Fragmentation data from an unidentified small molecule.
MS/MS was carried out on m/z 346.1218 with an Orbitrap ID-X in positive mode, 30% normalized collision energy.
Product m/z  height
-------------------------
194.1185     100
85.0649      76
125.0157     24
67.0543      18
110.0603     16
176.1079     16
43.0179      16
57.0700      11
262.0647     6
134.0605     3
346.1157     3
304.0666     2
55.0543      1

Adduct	[M+H]+
Formula	C19H20ClNO3
Smiles	O=C(Cc1ccc(Cl)cc1)Nc1ccccc1OCC1CCCO1
